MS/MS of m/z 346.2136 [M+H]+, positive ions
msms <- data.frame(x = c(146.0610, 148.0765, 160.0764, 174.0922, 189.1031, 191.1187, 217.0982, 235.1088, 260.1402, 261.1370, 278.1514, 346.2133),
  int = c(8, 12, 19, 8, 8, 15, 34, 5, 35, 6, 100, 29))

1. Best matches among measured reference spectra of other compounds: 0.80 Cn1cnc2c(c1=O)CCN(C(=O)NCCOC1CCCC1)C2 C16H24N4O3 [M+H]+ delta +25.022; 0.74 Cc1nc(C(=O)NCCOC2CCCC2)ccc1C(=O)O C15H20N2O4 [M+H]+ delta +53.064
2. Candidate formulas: C17H32NO4P (-1.7 ppm), C19H27N3O3 (+3.1 ppm), C14H28ClN7O (+5.6 ppm), C16H28F5NO (-8.1 ppm); 26 CHNOPSFCl formulas within 10 ppm
3. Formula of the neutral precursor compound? C19H27N3O3
4. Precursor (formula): C19H28N3O3+
5. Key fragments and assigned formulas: 278.1514 C14H20N3O3+; 260.1402 C14H18N3O2+; 217.0982 C12H13N2O2+; 191.1187 C11H15N2O+; 174.0922 C11H12NO+; 160.0764 C10H10NO+; 148.0765 C9H10NO+; 146.0610 C9H8NO+
6. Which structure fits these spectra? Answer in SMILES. O=C(NCCOC1CCCC1)N1CC2CC(C1)c1cccc(=O)n1C2
7. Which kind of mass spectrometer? Bruker timsTOF Pro 2
8. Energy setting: stepped 20/40/60 eV
9. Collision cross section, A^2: 175.2
